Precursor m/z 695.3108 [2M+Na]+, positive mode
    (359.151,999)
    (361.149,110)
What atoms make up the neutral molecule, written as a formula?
C18H25ClN2O2
Instrument:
Bruker timsTOF Pro 2
Energy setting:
40 eV
Collision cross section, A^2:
256.8
